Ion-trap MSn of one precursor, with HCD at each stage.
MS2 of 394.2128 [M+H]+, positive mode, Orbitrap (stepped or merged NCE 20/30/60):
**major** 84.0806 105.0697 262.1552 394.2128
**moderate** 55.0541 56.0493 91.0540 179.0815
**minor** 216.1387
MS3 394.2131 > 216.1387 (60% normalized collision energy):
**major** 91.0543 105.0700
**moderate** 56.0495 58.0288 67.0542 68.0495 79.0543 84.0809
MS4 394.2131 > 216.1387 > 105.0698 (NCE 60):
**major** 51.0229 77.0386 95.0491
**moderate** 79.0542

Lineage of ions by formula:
C23H28N3O3+ -(C9H10N2O2)-> C14H18NO+ -(C6H9NO)-> C8H9+
Q: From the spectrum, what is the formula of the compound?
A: C23H27N3O3
Q: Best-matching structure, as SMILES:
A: C1CC(NC(=O)c2cc(C3CC3)[nH]c(=O)c2)CCN1C(=O)CCc1ccccc1
